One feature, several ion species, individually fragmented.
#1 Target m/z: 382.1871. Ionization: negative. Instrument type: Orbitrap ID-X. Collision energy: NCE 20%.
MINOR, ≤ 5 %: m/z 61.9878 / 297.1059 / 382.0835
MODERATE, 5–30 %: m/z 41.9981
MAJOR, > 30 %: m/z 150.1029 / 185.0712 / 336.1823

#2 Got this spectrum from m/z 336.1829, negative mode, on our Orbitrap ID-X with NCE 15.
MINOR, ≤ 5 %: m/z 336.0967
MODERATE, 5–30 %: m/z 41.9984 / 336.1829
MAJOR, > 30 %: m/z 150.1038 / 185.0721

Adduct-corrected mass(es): 337.1889 from 382.1871 as [M+HCOO]-, 337.1902 from 336.1829 as [M-H]-.
{"formula": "C19H23N5O", "fragments": "from the [M-H]- precursor, 185.0721 C11H9N2O-; 150.1038 C8H12N3-; 41.9984 CNO-", "smiles": "O=C(NCCc1c[nH]c2ccccc12)N1CCCCC1c1ncc[nH]1"}
